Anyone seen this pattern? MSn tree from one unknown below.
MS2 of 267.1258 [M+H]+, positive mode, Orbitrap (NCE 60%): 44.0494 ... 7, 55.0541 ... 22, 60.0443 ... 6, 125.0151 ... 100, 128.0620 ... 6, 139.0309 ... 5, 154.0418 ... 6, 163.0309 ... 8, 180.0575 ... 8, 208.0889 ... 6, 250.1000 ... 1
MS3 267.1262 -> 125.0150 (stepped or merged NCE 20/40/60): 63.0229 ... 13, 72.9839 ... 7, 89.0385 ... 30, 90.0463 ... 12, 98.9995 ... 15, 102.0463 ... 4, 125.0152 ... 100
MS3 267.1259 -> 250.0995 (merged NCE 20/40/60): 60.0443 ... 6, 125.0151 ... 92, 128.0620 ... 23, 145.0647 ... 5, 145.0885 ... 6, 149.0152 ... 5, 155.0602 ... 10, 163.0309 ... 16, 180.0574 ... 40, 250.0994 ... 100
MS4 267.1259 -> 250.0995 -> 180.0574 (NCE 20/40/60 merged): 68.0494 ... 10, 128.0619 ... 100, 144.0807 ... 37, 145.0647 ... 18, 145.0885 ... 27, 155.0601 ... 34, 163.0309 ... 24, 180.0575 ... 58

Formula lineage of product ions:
C14H20ClN2O+ -(C7H14N2O)-> C7H6Cl+
C14H20ClN2O+ -(H3N)-> C14H17ClNO+ -(C4H6O)-> C10H11ClN+
Formula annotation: C14H19ClN2O. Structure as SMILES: CC(=O)NC1CCNC(Cc2ccc(Cl)cc2)C1.
